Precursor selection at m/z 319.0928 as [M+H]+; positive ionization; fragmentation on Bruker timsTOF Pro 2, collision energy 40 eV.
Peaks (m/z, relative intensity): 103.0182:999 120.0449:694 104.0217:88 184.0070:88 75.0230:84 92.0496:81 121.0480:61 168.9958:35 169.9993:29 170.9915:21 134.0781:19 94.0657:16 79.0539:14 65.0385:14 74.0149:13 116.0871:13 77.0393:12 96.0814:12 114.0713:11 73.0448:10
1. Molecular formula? C13H16F2N2O3S
2. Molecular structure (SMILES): CC1(CC(F)F)CN(S(=O)(=O)c2ccc(C(N)=O)cc2)C1
